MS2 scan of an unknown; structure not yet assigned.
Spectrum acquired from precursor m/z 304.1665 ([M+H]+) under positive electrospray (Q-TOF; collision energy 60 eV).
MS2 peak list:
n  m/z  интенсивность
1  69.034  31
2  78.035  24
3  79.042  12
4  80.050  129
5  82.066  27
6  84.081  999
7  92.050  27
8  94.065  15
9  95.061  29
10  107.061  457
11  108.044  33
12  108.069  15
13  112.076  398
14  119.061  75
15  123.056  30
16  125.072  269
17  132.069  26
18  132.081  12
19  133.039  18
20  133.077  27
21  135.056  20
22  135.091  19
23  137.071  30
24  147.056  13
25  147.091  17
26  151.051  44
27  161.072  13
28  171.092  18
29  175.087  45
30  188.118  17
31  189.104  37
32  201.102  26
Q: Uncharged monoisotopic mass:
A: 303.1583
Q: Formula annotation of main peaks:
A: 112.076 C6H10NO+; 107.061 C6H7N2+; 84.081 C5H10N+
Q: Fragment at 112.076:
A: C6H10NO+
Q: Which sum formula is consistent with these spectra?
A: C16H21N3O3
Q: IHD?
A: 8
Q: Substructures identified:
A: amide, alcohol, pyridine, piperidine
Q: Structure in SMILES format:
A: O=C(Nc1cnccc1CO)C1CCCN(C(=O)C2CC2)C1
Q: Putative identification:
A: 1-cyclopropanecarbonyl-N-[4-(hydroxymethyl)pyridin-3-yl]piperidine-3-carboxamide
